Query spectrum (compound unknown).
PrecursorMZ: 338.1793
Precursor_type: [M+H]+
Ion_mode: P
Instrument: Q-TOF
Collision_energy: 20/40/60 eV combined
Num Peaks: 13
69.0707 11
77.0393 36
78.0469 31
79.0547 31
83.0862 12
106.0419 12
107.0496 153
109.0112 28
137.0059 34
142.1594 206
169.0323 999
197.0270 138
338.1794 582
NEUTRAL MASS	337.1712
FRAGMENTS	197.0270 C9H9O3S+, 169.0323 C8H9O2S+, 142.1594 C9H20N+, 137.0059 C7H5OS+, 107.0496 C7H7O+, 79.0547 C6H7+, 78.0469 C6H6+, 77.0393 C6H5+
FORMULA	C18H27NO3S
SMILES	CC(C)CCC1CCCN1C(=O)Cc1ccccc1S(C)(=O)=O
